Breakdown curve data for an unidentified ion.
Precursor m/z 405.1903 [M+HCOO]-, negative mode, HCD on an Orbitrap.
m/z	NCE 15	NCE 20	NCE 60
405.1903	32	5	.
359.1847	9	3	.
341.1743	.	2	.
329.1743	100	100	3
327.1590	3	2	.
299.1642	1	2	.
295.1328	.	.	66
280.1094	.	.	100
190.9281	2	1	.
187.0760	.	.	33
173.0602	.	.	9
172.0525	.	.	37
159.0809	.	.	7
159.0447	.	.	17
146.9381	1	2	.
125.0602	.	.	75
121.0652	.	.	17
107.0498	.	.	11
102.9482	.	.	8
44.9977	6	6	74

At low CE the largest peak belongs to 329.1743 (C20H25O4-); by high CE, 280.1094 (C18H16O3-) is largest.
{"formula": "C21H28O5", "smiles": "CC12C=CC(=O)C=C1CCC1C2C(O)CC2(C)C1CCC2(O)C(=O)CO", "name": "prednisolone"}
